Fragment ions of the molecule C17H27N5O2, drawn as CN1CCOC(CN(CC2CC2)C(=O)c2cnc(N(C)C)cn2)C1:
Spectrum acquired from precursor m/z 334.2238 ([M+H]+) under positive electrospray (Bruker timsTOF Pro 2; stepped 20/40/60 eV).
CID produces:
(80.038; 19) C4H4N2+,(95.061; 76),(112.076; 9) C6H10NO+,(114.092; 8) C6H12NO+,(122.072; 21) C6H8N3+,(136.088; 4),(150.067; 79) C7H8N3O+,(152.082; 5) C7H10N3O+,(163.099; 9) C8H11N4+,(168.139; 4) C10H18NO+,(280.177; 58) C13H22N5O2+,(334.225; 100) C17H28N5O2+
CCS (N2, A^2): 182.0
